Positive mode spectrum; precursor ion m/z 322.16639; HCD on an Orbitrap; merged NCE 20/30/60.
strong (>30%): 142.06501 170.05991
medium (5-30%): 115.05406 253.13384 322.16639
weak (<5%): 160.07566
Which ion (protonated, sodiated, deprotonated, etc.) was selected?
[M+H]+
So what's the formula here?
C18H19N5O
Connectivity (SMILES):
O=C(c1ccc(-n2cccc2)cc1)N1CCCC1Cn1nccn1
